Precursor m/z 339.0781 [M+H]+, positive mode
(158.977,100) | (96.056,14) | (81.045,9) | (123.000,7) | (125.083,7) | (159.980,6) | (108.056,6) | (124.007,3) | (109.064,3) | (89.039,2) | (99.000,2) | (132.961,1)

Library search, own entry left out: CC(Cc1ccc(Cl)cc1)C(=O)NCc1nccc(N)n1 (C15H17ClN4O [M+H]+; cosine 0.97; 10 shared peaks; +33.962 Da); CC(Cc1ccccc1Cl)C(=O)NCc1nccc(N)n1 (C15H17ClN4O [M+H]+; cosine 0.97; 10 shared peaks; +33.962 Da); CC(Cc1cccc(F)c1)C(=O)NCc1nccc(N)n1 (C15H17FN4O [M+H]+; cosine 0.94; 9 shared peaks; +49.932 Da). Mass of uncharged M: 338.0701. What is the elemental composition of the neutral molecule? C15H16Cl2N4O. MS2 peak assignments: 158.977 C7H5Cl2+, 125.083 C5H9N4+, 123.000 C7H4Cl+, 108.056 C5H6N3+, 96.056 C4H6N3+, 81.045 C4H5N2+. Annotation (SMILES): CC(Cc1ccc(Cl)cc1Cl)C(=O)NCc1nccc(N)n1. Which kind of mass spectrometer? Bruker timsTOF Pro 2. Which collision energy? 60 eV. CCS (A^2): 169.2.
